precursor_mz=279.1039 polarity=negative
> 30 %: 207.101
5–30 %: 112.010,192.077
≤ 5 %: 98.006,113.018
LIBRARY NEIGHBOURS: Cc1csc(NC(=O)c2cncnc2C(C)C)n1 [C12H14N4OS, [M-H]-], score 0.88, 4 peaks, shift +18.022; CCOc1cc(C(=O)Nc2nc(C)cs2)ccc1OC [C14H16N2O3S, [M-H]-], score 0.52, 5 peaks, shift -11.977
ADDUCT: [M-H]-
FORMULA: C11H16N6OS
SMILES: Cc1csc(NC(=O)N(C)Cc2nnc(C)n2C)n1
INSTRUMENT: Bruker timsTOF Pro 2
COLLISION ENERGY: 40 eV
CCS: 167.6
